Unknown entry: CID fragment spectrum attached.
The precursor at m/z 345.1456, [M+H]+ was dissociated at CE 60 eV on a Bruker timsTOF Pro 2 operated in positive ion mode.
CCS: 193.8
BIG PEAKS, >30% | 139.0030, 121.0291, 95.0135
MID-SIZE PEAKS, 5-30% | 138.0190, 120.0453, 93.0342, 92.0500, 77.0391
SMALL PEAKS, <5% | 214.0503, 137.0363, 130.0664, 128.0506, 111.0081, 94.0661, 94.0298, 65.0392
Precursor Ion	C18H21N2O5+
Fragments	139.0030 C6H3O4+, 138.0190 C6H4NO3+, 120.0453 C7H6NO+, 95.0135 C5H3O2+, 92.0500 C6H6N+, 77.0391 C6H5+
Formula	C18H20N2O5
Rdbe	10
Name	5-({4-[(2-methylbutan-2-yl)carbamoyl]phenyl}carbamoyl)furan-2-carboxylic acid
Smiles	CCC(C)(C)NC(=O)c1ccc(NC(=O)c2ccc(C(=O)O)o2)cc1
